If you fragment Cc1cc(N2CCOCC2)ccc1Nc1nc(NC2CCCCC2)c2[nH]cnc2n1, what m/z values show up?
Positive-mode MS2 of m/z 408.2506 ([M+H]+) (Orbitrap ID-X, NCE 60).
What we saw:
**30-100%** 177.1149 / 326.1722 / 176.1071
**5-30%** 119.0729 / 55.0542 / 311.1488 / 239.1039 / 309.1456
